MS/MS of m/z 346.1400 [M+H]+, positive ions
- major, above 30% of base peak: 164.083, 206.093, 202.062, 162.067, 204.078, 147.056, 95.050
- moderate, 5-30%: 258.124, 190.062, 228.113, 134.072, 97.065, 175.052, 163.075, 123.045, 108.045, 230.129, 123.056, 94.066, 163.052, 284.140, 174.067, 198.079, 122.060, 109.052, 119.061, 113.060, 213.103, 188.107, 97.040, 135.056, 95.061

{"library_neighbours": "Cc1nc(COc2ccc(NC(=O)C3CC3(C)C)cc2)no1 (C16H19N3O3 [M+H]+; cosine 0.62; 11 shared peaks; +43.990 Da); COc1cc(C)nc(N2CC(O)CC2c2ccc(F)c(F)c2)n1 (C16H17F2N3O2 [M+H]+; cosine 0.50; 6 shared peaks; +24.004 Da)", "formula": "C17H19N3O5", "smiles": "Cc1nc(COc2ccc(NC(=O)C3(C(=O)O)CC3(C)C)cc2)no1", "instrument": "Bruker timsTOF Pro 2", "collision_energy": "40 eV", "ccs": "189.9"}
